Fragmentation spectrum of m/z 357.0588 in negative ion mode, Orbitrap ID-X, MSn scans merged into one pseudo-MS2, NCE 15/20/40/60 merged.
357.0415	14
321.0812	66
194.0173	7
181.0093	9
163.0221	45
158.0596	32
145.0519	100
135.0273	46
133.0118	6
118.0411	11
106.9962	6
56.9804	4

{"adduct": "[M+Cl]-", "formula": "C17H14N4OS", "fragments": "321.0812 C17H13N4OS-; 163.0221 C9H7OS-; 158.0596 C8H6N4-; 145.0519 C7H5N4-; 135.0273 C8H7S-", "groups": "pyridine; furan; thiophene; pyrimidine", "smiles": "c1coc(C(CNc2ncnc3ncccc23)c2ccsc2)c1"}
